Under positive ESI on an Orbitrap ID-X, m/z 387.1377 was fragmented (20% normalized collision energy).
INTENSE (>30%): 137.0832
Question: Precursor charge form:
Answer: [M+H]+
Question: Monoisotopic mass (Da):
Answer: 386.1300
Question: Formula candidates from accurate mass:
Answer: C13H22N8O2S2 (-0.8 ppm), C20H22N2O4S (+1.0 ppm), C10H20F2N8O4S (+2.1 ppm); 68 CHNOPSFCl formulas within 5 ppm
Question: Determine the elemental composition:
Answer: C20H22N2O4S
Question: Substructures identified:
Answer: amide, methoxy, aniline nitrogen, sulfonamide, benzene ring
Question: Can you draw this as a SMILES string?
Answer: COc1ccccc1N(C)S(=O)(=O)c1ccc2c(c1)N(C(=O)C1CC1)CC2
